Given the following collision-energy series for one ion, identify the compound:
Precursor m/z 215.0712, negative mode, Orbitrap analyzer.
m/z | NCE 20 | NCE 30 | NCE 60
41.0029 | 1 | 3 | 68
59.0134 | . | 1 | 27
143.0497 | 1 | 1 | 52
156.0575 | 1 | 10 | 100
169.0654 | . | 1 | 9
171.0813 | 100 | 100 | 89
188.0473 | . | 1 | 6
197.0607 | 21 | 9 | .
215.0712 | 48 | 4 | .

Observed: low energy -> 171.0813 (C12H11O-) base peak; high energy -> 156.0575 (C11H8O-) base peak.
What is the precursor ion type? [M-H]-. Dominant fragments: 197.0607 C13H9O2-, 171.0813 C12H11O-, 156.0575 C11H8O-, 143.0497 C10H7O-, 59.0134 C2H3O2-, 41.0029 C2HO-. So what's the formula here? C13H12O3. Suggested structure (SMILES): O=C(O)CCc1ccc2ccccc2c1O.
